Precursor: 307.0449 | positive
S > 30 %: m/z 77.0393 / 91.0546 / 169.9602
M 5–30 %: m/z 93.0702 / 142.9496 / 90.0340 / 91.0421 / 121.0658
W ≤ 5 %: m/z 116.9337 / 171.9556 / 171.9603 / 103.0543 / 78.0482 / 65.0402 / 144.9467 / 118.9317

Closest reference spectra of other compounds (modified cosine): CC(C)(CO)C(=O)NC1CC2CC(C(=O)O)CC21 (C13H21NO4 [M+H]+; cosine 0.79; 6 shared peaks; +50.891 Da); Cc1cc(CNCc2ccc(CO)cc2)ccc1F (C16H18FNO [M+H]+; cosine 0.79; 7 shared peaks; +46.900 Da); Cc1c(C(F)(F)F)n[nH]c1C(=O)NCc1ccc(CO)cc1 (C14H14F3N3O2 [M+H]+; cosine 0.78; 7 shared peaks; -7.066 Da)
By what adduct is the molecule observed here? [M+H-NH3]+
Molecule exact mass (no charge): 323.0633
Molecular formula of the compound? C14H18BrN3O
Suggested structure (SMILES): NC1CC2CC(C(=O)NCc3ccc(Br)cn3)CC12
Instrument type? Bruker timsTOF Pro 2
Energy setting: 60 eV
Collision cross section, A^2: 164.3
